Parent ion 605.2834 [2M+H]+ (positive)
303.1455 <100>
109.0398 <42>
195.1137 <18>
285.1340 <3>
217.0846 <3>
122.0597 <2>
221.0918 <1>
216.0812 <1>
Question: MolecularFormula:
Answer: C15H18N4O3
Question: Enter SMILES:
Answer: Cc1nc(C(=O)Nc2ccc(OCC(=O)N(C)C)cc2)c[nH]1
Question: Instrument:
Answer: Bruker timsTOF Pro 2
Question: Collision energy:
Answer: 20/40/60 eV combined
Question: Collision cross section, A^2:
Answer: 246.4
